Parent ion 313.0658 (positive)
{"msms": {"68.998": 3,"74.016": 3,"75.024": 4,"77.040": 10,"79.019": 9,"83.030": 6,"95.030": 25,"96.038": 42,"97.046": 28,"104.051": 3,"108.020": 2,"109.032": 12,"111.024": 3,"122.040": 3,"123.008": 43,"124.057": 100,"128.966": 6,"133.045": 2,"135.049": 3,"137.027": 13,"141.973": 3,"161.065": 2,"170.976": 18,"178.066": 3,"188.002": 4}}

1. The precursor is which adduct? [M+H]+
2. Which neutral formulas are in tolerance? C13H10F6O2 (+0.1 ppm), C21H9FO2 (-0.4 ppm), C13H13FN2O4S (+1.7 ppm), C12H12N2O8 (-2.7 ppm); 76 CHNOPSFCl formulas within 10 ppm
3. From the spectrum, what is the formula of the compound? C13H13FN2O4S
4. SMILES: Cc1oc(C(=O)N(C)c2ccc(F)cc2)cc1S(N)(=O)=O
5. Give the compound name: N-(4-fluorophenyl)-N,5-dimethyl-4-sulfamoylfuran-2-carboxamide
6. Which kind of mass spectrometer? Bruker timsTOF Pro 2
7. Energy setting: 60 eV
8. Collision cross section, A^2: 167.2
